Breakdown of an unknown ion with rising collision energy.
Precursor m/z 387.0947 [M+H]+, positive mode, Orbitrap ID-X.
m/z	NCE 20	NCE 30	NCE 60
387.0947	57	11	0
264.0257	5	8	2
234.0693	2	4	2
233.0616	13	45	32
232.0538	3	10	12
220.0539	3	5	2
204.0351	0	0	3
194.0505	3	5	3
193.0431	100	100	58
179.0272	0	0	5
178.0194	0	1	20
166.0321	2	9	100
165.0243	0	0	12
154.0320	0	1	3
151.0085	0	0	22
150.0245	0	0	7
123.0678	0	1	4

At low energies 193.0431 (C9H9N2OS+) dominates the spectrum; 166.0321 (C8H8NOS+) does so at high energies.
1. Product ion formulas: 232.0538 C11H10N3OS+; 193.0431 C9H9N2OS+; 178.0194 C8H6N2OS+; 166.0321 C8H8NOS+; 165.0243 C8H7NOS+
2. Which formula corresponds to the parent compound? C18H18N4O2S2
3. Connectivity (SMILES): COc1ccc2c(c1)SCC(NNC1=Nc3ccc(OC)cc3SC1)=N2
4. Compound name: 7-methoxy-3-[2-(7-methoxy-2H-1,4-benzothiazin-3-yl)hydrazino]-2H-1,4-benzothiazine
